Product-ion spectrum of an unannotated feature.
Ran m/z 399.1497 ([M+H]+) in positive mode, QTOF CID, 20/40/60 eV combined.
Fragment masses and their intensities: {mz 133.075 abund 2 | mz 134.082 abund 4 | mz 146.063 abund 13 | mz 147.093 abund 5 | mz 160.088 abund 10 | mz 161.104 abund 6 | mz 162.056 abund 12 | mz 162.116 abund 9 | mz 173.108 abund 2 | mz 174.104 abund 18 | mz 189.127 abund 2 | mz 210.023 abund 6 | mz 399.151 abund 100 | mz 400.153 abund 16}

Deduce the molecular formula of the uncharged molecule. C20H22N4O3S. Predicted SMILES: CN1C(=O)Cc2cc(S(=O)(=O)N3C4C=C(c5ccnn5C)CC3CC4)ccc21.
